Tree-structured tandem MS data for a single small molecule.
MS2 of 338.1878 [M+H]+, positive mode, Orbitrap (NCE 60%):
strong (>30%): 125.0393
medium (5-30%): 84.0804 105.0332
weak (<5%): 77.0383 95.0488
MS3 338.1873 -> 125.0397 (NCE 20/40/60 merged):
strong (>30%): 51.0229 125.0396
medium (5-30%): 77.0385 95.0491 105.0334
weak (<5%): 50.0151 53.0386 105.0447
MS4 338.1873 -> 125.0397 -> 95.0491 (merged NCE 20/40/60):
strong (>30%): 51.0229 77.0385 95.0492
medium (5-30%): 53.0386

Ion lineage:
C17H25FN3O3+ -(C10H19N3O2)-> C7H6FO+
MolecularFormula: C17H24FN3O3
Annotated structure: CCOc1ccc(CNC(=O)N2CCCC(C(=O)NC)C2)cc1F
